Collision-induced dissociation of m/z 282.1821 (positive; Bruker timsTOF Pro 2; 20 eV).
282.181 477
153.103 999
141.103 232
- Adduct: [M+H]+
- Elemental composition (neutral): C14H23N3O3
- What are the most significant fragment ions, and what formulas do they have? 153.103 C8H13N2O+, 141.103 C7H13N2O+
- What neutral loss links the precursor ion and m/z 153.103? C6H11NO2
- Known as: N-[(3-ethyl-5-methoxy-1-methyl-1H-pyrazol-4-yl)methyl]-1-hydroxycyclopentane-1-carboxamide
- What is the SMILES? CCc1nn(C)c(OC)c1CNC(=O)C1(O)CCCC1
